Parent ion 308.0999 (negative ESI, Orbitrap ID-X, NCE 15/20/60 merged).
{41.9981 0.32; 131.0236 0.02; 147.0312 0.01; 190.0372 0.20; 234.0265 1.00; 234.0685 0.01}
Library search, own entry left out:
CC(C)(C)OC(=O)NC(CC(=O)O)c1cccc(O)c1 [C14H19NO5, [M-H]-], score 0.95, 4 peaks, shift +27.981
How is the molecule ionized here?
[M-H]-
Neutral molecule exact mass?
309.1073
What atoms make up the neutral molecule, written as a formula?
C12H15N5O5
Substructures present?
carboxylic acid; carbamate; imidazole; pyrimidine
Predicted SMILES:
CC(C)(C)OC(=O)Nc1nc(=O)c2ncn(CC(=O)O)c2[nH]1
